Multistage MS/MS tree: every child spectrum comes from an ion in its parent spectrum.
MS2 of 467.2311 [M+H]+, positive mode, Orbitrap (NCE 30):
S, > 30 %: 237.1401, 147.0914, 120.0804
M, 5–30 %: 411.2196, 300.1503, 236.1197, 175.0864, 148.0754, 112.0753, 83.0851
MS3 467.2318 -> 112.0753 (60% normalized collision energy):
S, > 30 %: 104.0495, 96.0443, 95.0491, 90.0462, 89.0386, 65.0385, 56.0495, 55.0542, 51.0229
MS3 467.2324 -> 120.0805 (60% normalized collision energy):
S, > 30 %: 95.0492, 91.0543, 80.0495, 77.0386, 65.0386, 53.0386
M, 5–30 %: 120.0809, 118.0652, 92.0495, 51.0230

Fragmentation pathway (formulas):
C23H28FN8O2+ -(C17H18FN7O)-> C6H10NO+
1. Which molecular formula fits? C23H27FN8O2
2. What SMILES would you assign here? O=C(Nc1ccc(F)c(NC(=O)C2CCCCC2)c1)C1CCN(c2ccc3nnnn3n2)CC1
